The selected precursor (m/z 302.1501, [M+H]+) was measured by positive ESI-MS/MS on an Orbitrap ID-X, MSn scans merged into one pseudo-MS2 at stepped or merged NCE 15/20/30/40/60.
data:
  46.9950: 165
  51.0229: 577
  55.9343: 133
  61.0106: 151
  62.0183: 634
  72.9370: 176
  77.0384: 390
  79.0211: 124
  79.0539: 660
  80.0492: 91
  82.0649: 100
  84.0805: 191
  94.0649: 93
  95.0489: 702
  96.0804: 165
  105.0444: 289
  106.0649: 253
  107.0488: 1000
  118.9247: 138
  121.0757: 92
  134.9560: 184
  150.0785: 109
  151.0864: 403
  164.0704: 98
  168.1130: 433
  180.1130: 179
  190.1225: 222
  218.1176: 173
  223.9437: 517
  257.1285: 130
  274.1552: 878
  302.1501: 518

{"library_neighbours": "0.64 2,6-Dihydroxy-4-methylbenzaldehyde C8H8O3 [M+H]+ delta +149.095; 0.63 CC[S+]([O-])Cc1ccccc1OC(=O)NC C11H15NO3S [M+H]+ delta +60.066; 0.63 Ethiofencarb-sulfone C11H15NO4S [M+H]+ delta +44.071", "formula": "C16H19N3O3", "precursor_ion": "C16H20N3O3+", "fragments": "274.1552 C15H20N3O2+; 168.1130 C8H14N3O+; 151.0864 C8H11N2O+; 107.0488 C7H7O+; 95.0489 C6H7O+; 79.0539 C6H7+; 77.0384 C6H5+; 51.0229 C4H3+", "neutral_losses": "CO (carbon monoxide) to 274.1552", "groups": "amide; benzene ring; piperidine", "name": "1-[4-(5-AMINO-1,2-OXAZOL-3-YL)PIPERIDIN-1-YL]-2-PHENOXYETHAN-1-ONE", "smiles": "Nc1cc(C2CCN(C(=O)COc3ccccc3)CC2)no1"}
